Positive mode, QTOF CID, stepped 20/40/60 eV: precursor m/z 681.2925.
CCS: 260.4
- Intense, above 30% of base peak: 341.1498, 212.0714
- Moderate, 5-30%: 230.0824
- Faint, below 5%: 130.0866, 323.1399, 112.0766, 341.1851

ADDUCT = [2M+H]+
NEUTRAL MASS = 340.1423
FORMULA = C19H20N2O4
PRECURSOR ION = C38H41N4O8+
NAME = 1-(6-methyl-2-oxo-5-phenyl-1,2-dihydropyridine-3-carbonyl)piperidine-3-carboxylic acid
SMILES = Cc1[nH]c(=O)c(C(=O)N2CCCC(C(=O)O)C2)cc1-c1ccccc1
